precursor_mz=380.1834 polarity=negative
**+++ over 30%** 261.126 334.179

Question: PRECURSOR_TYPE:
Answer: [M+HCOO]-
Question: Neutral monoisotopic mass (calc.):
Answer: 335.1845
Question: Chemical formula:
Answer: C17H25N3O4
Question: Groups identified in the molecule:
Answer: amide; alcohol; pyridine; piperidine
Question: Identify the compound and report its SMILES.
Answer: CNC(=O)CC1(O)CCCN(C(=O)c2ccc(OC(C)C)nc2)C1
Question: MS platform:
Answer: Bruker timsTOF Pro 2
Question: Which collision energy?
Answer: 20 eV
Question: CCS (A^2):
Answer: 194.0
